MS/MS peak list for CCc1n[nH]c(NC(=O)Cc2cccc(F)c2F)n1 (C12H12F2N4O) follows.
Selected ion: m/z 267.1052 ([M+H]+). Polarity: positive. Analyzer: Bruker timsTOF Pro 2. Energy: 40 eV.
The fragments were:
85.0512 9
96.0563 3
98.0592 8
101.0200 3
113.0824 86
127.0357 100
CCS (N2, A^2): 161.3
